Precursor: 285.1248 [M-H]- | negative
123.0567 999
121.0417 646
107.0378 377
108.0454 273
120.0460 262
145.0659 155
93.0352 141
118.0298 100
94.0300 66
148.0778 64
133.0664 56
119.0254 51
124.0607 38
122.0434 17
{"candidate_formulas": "C16H18N2O3 (+1.2 ppm), C14H20F2N2S (+1.9 ppm), C11H21F3N2OS (-2.1 ppm); 32 CHNOPSFCl formulas within 10 ppm", "formula": "C16H18N2O3", "fragments": "123.0567 C6H7N2O-, 121.0417 C6H5N2O-, 107.0378 C6H5NO-", "groups": "alcohol, secondary amine, benzene ring, pyridine", "smiles": "OCC1(NCc2ncccc2O)CCOc2ccccc21", "instrument": "Bruker timsTOF Pro 2", "collision_energy": "40 eV", "ccs": "164.9"}
